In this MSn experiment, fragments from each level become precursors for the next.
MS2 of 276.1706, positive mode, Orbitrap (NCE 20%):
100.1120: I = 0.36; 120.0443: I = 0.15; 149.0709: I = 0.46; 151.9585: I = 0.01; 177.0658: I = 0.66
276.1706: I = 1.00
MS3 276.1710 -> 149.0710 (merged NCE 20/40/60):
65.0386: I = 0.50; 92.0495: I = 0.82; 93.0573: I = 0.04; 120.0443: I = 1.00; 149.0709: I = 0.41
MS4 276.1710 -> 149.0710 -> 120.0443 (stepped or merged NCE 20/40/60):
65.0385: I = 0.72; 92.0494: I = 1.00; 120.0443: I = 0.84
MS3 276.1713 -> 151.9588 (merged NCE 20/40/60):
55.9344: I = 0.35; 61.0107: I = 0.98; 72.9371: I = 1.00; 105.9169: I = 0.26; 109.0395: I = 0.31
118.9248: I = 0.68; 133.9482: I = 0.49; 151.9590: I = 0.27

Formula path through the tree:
C15H22N3O2+ -(C7H13NO)-> C8H9N2O+ -(CH3N)-> C7H6NO+
ADDUCT	[M+H]+
FORMULA	C15H21N3O2
SMILES	Cc1ncccc1C(=O)NCC(=O)NC1CCCCC1
